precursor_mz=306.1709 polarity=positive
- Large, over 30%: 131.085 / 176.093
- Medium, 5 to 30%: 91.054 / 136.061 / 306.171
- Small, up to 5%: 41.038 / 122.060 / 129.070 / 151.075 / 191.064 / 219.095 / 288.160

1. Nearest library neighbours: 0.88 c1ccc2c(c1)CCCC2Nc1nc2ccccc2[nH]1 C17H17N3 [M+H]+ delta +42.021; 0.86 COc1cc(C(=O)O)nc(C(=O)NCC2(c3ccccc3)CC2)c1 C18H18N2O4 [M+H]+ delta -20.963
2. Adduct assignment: [M+H]+
3. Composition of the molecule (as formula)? C18H19N5
4. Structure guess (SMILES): c1cccc2c1CCCC2Nc1ncnc2c1ncn2C1CC1
5. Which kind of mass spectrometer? Orbitrap ID-X
6. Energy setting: stepped or merged NCE 20/30/60
